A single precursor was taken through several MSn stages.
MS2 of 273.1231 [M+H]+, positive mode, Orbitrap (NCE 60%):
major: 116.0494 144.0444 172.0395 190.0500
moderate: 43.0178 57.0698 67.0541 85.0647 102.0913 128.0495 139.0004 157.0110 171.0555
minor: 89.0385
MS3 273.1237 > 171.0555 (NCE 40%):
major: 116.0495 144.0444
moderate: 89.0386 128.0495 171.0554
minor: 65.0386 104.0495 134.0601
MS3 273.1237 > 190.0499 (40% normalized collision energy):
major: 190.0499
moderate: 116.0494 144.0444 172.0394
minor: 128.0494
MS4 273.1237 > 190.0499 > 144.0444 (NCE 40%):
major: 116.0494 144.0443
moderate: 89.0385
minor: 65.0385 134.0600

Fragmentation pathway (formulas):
C15H17N2O3+ -(C5H10O2)-> C10H7N2O+
{"formula": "C15H16N2O3", "smiles": "O=C(NCC1CCCO1)c1c[nH]c2ccccc2c1=O"}
